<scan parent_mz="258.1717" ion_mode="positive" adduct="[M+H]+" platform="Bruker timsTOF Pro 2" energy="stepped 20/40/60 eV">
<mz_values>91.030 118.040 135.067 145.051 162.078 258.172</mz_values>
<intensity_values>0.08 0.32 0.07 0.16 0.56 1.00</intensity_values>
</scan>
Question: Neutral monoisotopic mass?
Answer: 257.1640
Question: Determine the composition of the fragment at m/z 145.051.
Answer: C7H5N4+
Question: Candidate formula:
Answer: C14H19N5
Question: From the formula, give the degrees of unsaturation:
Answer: 8
Question: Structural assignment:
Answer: CC1CCC(Nc2ncnc3nc(N)ccc23)CC1
